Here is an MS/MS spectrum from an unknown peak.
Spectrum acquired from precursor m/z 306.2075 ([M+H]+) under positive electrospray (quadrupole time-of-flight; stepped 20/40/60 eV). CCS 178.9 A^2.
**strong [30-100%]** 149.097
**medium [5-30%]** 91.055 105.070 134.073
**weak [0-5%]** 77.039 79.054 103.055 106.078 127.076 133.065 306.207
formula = C18H27NO3
smiles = COc1c(C)cc(CN(C)C(=O)CCC2CCCO2)cc1C
